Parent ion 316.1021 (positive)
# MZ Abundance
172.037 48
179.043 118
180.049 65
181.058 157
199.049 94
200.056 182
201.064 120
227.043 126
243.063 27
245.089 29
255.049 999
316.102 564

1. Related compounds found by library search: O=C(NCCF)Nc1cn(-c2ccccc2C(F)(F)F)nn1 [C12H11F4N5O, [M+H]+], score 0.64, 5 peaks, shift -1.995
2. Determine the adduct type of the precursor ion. [M+H]+
3. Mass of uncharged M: 315.0943
4. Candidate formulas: C12H12F3N5O2 (+1.6 ppm), C10H17F3N3O3P (-3.6 ppm), C11H16F3NO6 (+5.9 ppm), C9H21N3O5S2 (+8.1 ppm), C8H19Cl2N7O2 (-9.2 ppm); 46 CHNOPSFCl formulas within 10 ppm
5. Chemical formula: C12H12F3N5O2
6. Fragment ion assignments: 255.049 C10H6F3N4O+; 200.056 C9H6N5O+
7. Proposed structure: N(OCC)C(=O)Nc1cn(-c2ccccc2C(F)(F)F)nn1
8. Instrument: Bruker timsTOF Pro 2
9. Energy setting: 20 eV
10. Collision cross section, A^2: 165.4
